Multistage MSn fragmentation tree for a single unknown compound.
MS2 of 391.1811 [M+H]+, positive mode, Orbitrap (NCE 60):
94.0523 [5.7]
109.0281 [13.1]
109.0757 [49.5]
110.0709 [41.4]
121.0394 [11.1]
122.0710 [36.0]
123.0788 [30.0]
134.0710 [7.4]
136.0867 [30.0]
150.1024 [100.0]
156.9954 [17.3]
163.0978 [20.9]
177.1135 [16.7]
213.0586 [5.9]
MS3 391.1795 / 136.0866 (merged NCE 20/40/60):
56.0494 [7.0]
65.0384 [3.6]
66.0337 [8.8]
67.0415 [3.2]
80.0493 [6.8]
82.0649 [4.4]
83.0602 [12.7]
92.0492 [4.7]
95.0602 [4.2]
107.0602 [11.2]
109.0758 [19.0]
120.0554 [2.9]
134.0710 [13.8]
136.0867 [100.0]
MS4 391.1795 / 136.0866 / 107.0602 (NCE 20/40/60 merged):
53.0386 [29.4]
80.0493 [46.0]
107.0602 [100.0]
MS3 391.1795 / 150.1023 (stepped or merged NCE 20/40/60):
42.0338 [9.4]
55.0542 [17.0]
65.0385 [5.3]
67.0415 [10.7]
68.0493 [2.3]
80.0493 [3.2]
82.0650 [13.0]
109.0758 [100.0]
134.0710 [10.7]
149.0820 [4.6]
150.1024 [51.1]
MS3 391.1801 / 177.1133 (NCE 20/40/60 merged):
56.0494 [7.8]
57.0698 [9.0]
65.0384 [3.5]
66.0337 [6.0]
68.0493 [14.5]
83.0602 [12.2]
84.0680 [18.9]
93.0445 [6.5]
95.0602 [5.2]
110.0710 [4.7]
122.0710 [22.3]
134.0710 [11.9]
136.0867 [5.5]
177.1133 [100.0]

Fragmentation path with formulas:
C19H27N4O3S+, minus C12H17NO3S gives C7H10N3+, minus CH3N gives C6H7N2+
C19H27N4O3S+, minus C11H15NO3S gives C8H12N3+
C19H27N4O3S+, minus C10H14O3S gives C9H13N4+
1. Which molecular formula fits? C19H26N4O3S
2. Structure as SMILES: CCCCOc1ccc(S(=O)(=O)N2CCN(c3ncncc3C)CC2)cc1
